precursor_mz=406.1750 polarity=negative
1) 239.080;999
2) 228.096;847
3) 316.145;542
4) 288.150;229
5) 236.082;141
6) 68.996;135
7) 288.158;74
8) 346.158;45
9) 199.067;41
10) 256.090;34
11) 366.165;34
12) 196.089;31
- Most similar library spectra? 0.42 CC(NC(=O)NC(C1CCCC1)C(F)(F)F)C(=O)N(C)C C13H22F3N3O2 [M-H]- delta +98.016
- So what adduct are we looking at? [M-H]-
- Which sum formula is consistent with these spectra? C21H24F3N3O2
- PRECURSOR_FORMULA: C21H23F3N3O2-
- Structure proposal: Cc1cc(C)n(-c2ccc(CNC(=O)C3CC34CCOCC4)c(C(F)(F)F)c2)n1
- Name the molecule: N-{[4-(3,5-dimethyl-1H-pyrazol-1-yl)-2-(trifluoromethyl)phenyl]methyl}-6-oxaspiro[2.5]octane-1-carboxamide
- Instrument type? Bruker timsTOF Pro 2
- CE: 40 eV
- Collision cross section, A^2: 204.3
